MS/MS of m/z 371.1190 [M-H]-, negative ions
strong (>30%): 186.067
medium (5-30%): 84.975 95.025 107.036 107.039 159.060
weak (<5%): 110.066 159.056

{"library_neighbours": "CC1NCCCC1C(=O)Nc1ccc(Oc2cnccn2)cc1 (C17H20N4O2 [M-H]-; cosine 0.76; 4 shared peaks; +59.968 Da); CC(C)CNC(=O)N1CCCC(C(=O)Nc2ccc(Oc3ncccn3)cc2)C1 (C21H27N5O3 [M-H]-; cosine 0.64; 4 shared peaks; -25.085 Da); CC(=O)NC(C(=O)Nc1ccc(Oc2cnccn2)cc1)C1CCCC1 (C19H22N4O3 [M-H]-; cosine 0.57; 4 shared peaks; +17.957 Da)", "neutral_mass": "372.1256", "candidate_formulas": "C10H19ClF6N6 (-0.3 ppm), C18H20N4O3S (+1.8 ppm), C25H21ClO (-4.9 ppm), C13H20F4N4O2S (+5.3 ppm), C13H18F2N8OS (-7.9 ppm); 113 CHNOPSFCl formulas within 10 ppm", "formula": "C18H20N4O3S", "precursor_ion": "C18H19N4O3S-", "fragments": "186.067 C10H8N3O-, 95.025 C4H3N2O-, 84.975 C3HOS-", "smiles": "n1cccnc1Oc1ccc(NC(=O)C2CSCN2C(=O)CCC)cc1", "instrument": "Bruker timsTOF Pro 2", "collision_energy": "60 eV", "ccs": "195.8"}
